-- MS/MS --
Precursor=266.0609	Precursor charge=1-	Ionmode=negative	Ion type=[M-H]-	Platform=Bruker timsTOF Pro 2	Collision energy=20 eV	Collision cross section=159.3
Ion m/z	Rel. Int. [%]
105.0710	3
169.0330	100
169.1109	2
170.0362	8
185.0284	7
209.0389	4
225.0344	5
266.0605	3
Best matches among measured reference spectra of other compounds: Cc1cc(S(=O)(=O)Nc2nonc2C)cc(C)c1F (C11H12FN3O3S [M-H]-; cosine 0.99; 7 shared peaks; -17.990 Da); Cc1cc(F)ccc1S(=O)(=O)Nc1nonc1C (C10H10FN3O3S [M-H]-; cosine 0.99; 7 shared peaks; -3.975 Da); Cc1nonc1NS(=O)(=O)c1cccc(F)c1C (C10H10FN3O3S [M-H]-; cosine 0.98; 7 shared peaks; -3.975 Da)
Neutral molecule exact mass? 267.0678
Possible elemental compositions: C11H13N3O3S (+1.6 ppm), C10H18ClNO3S (-5.3 ppm), C6H13F4N3O2S (+6.4 ppm), C12H14NO4P (+8.0 ppm); 28 CHNOPSFCl formulas within 10 ppm
What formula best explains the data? C11H13N3O3S
Elemental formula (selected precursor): C11H12N3O3S-
What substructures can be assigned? sulfonamide, benzene ring
2D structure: CCc1cccc(S(=O)(=O)Nc2nonc2C)c1
